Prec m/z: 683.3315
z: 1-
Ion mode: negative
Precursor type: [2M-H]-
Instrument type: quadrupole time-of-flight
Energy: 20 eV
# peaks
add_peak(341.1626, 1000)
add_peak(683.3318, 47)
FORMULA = C18H22N4O3
